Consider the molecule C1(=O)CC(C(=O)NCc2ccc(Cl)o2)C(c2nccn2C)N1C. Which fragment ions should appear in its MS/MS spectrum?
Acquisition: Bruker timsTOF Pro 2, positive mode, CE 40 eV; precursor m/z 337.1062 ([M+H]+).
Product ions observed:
**Dominant** 87.000 [C4H4Cl+] / 114.995 [C5H4ClO+]
**Intermediate** 83.061 [C4H7N2+] / 98.061 [C5H8NO+] / 121.077 [C7H9N2+] / 124.040 [C6H6NO2+] / 124.088 [C6H10N3+] / 149.071 [C8H9N2O+] / 178.098 [C9H12N3O+] / 206.093 [C10H12N3O2+]
**Minor** 175.051 [C9H7N2O2+]
